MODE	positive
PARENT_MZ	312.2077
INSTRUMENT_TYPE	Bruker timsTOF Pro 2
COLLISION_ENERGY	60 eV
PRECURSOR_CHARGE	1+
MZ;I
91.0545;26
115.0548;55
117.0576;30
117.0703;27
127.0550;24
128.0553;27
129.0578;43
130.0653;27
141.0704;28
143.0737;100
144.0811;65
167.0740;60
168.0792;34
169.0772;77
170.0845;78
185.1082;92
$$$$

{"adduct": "[M+H]+", "candidate_formulas": "C19H25N3O (+2.1 ppm), C13H27F2N3O3 (-5.2 ppm), C14H25F4N3 (+6.3 ppm), C12H22FN9 (+7.1 ppm), C15H31ClFNO2 (-7.4 ppm); 16 CHNOPSFCl formulas within 10 ppm", "formula": "C19H25N3O", "name": "3-cyclobutyl-N-{[2-(3,5-dimethyl-1H-pyrazol-1-yl)phenyl]methyl}propanamide", "smiles": "c1(C)cc(C)nn1-c1ccccc1CNC(=O)CCC1CCC1"}
